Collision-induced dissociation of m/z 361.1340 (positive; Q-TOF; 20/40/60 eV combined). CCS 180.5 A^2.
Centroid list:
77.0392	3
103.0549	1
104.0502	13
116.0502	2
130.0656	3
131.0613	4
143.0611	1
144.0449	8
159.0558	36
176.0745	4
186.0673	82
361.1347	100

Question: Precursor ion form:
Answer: [M+H]+
Question: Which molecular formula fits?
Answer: C17H20N4O3S
Question: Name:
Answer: 3-[5-methyl-2-(4H-1,2,4-triazol-4-yl)benzoyl]-9lambda6-thia-3-azabicyclo[4.2.1]nonane-9,9-dione
Question: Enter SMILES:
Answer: Cc1ccc(-n2cnnc2)c(C(=O)N2CCC3CCC(C2)S3(=O)=O)c1
